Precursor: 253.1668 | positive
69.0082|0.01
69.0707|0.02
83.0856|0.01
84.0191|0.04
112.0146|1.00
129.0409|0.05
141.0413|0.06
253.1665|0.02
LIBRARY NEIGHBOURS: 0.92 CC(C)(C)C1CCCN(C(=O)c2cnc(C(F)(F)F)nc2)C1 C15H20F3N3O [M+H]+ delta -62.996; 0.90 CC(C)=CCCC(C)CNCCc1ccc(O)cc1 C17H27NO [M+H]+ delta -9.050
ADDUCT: [M+H]+
CANDIDATE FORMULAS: C9H21FN4O3 (-1.0 ppm), C10H25N2O3P (-3.0 ppm), C12H20N4O2 (+3.6 ppm), C9H24N4O2S (-9.8 ppm); 7 CHNOPSFCl formulas within 10 ppm
FORMULA: C12H20N4O2
PRECURSOR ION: C12H21N4O2+
NAME: 5-[3-(pentan-3-yl)pyrrolidine-1-carbonyl]-2,3-dihydro-1H-1,2,4-triazol-3-one
SMILES: CCC(CC)C1CCN(C(=O)c2nc(=O)[nH][nH]2)C1
INSTRUMENT: Bruker timsTOF Pro 2
COLLISION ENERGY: 40 eV
CCS: 160.9
